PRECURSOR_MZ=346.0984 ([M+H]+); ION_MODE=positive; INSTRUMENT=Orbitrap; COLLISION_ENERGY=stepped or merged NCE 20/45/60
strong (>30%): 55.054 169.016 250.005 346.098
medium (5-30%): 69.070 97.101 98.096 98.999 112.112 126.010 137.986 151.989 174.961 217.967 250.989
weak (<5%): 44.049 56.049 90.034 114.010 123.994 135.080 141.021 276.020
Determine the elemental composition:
C14H20ClN3O3S
What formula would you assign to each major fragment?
250.005 C7H9ClN3O3S+; 169.016 C7H6ClN2O+; 112.112 C7H14N+; 98.096 C6H12N+; 55.054 C4H7+
What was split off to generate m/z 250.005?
C7H12
Identify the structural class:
Benzenesulfonamides
Molecular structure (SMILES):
CC1CCCC(C)N1NC(=O)c1ccc(Cl)c(S(N)(=O)=O)c1
What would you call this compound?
clopamide
